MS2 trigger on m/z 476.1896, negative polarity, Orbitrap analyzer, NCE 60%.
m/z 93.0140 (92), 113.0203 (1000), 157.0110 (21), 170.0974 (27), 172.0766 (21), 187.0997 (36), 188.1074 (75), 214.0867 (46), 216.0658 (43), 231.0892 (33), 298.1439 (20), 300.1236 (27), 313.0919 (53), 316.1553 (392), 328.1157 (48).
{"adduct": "[M+HCOO]-", "candidate_formulas": "C17H33ClF2N3O3P (-0.5 ppm), C24H27F2NO4 (+1.4 ppm), C20H26FN7OS (+2.4 ppm), C20H29N7S2 (-2.8 ppm), C21H35Cl2N3S (-3.4 ppm); 63 CHNOPSFCl formulas within 5 ppm", "formula": "C24H27F2NO4", "precursor_ion": "C25H28F2NO6-", "fragments": "316.1553 C18H22NO4-, 113.0203 C6H3F2-, 93.0140 C6H2F-", "smiles": "CC1=C(C(=O)OCC2CCCO2)C(c2ccc(F)c(F)c2)C2=C(CC(C)(C)CC2=O)N1"}
